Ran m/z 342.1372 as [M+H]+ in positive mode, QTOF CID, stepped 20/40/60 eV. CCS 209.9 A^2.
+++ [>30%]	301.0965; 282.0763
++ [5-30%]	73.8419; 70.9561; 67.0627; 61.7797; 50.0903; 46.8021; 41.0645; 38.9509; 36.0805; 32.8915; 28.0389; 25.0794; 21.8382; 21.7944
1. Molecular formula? C16H23NO5S
2. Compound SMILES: CCCOC1CCCN(S(=O)(=O)c2cccc(C(=O)O)c2)CC1
